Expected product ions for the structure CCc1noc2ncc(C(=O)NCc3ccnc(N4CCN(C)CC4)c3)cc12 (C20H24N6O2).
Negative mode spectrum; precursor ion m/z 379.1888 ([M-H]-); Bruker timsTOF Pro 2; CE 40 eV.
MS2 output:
mz,intensity
89.017,2
91.006,3
118.018,100
134.012,16
146.012,29
147.054,2
176.118,4
324.149,23
CCS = 204.1
